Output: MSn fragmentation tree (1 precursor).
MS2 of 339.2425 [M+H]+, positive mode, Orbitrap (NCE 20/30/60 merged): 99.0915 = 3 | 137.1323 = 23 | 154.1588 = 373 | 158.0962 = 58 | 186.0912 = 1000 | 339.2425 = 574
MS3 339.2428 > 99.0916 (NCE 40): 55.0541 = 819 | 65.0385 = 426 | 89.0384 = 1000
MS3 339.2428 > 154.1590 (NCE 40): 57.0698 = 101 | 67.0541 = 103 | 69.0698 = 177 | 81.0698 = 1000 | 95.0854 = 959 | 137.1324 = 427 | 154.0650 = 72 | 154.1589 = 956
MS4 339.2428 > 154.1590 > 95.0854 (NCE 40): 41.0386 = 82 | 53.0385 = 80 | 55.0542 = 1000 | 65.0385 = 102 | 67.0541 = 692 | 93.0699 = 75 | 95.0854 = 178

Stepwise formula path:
C22H31N2O+ -(C12H11NO)-> C10H20N+ -(C3H9N)-> C7H11+
formula	C22H30N2O
class	Quinolines and derivatives
smiles	Cc1[nH]c2c(C)cccc2c(=O)c1CN1CC2(C)CC1CC(C)(C)C2
